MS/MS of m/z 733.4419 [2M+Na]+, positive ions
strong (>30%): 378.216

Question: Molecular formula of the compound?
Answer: C21H29N3O2
Question: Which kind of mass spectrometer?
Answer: Bruker timsTOF Pro 2
Question: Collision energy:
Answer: 60 eV
Question: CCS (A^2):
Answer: 261.9
